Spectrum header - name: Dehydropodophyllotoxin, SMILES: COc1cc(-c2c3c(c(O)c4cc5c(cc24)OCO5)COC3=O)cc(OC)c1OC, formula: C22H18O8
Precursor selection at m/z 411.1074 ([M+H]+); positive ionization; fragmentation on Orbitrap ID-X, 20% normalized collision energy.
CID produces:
Large, 30-100%: 411.1071 [C22H19O8+]. Medium, 5-30%: 393.0969 [C22H17O7+] / 396.0841 [C21H16O8+]. Small, 0-5%: 362.0783 [C21H14O6+] / 367.1169 [C21H19O6+].
